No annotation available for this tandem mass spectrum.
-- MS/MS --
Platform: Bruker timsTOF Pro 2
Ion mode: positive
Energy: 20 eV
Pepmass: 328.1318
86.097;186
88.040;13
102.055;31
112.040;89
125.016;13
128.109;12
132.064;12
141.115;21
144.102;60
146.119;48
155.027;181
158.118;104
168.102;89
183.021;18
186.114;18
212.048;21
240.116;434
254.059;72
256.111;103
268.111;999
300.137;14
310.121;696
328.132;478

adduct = [M+H]+
fragments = 310.121 C16H21ClNO3+; 268.111 C14H19ClNO2+; 256.111 C13H19ClNO2+; 240.116 C13H19ClNO+; 168.102 C9H14NO2+; 158.118 C8H16NO2+; 155.027 C8H8ClO+; 86.097 C5H12N+
neutral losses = H2O (water) to 310.121; C2H4O2 (acetic acid) to 268.111
formula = C16H22ClNO4
rdbe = 6
smiles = Cc1c(Cl)cccc1OCC(=O)N(CCC(=O)O)CC(C)C
name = 3-[2-(3-chloro-2-methylphenoxy)-N-(2-methylpropyl)acetamido]propanoic acid
